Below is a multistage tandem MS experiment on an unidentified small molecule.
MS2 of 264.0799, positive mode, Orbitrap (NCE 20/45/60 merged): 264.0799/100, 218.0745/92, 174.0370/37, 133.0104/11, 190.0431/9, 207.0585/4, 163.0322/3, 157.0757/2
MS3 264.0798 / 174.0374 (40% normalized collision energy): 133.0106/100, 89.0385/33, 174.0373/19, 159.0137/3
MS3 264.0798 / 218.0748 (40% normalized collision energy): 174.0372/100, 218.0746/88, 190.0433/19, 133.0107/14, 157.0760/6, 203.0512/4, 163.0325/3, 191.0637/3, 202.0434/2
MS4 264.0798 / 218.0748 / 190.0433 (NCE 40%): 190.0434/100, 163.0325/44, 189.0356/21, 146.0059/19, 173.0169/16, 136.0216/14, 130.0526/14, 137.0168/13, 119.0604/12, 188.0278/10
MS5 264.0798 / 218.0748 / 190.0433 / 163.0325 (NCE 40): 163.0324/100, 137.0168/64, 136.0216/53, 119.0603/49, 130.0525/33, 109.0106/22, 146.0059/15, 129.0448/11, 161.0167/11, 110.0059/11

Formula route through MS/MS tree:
C12H14N3O2S+, minus C2H6N2O2 gives C10H8NS+
C12H14N3O2S+, minus CH2O2 gives C11H12N3S+, minus C2H4 gives C9H8N3S+, minus CHN gives C8H7N2S+
Adduct: [M+H]+
Formula: C12H13N3O2S
Smiles: O=C(O)CNc1ncnc2sc3c(c12)CCCC3
